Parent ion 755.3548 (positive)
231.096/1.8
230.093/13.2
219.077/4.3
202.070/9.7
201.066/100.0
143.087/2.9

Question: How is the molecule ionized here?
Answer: [2M+H]+
Question: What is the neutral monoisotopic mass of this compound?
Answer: 377.1739
Question: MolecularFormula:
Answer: C22H23N3O3
Question: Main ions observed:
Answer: 230.093 C12H12N3O2+, 201.066 C11H9N2O2+
Question: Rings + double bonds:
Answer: 13
Question: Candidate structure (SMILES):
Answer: COc1cccc(-c2cc(C(=O)NCC3CCOC3c3ccccc3)[nH]n2)c1
Question: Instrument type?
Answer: Bruker timsTOF Pro 2
Question: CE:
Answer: 60 eV
Question: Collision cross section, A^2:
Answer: 282.0
